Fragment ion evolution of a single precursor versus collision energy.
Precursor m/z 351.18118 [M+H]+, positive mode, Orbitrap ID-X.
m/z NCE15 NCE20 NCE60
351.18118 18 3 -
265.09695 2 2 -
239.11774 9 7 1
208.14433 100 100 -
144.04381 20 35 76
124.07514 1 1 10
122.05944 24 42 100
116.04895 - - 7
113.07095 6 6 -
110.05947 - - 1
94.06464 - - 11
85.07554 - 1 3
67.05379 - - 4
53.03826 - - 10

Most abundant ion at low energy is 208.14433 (C11H18N3O+); at high energy it is 122.05944 (C7H8NO+).
Q: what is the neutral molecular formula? C20H22N4O2. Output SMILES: COc1ccc(CN2CCN(C(=O)c3c[nH]c4ccccc34)CC2)cn1. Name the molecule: 3-{4-[(6-METHOXYPYRIDIN-3-YL)METHYL]PIPERAZINE-1-CARBONYL}-1H-INDOLE.
